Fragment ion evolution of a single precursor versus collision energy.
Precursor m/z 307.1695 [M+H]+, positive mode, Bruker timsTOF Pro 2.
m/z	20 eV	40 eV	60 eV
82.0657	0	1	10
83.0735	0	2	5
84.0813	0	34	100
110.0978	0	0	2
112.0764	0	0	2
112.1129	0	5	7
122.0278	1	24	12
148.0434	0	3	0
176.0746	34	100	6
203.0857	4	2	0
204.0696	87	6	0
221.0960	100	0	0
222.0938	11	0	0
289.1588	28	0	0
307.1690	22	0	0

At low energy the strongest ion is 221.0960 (C8H17N2O3S+), but at high energy 84.0813 (C5H10N+) outgrows it.
{"fragments": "289.1588 C13H25N2O3S+; 221.0960 C8H17N2O3S+; 204.0696 C8H14NO3S+; 176.0746 C7H14NO2S+; 122.0278 C3H8NO2S+; 84.0813 C5H10N+", "formula": "C13H26N2O4S", "smiles": "CCS(=O)(=O)N1CCCC(C(=O)NC(C)(C)CCO)C1"}
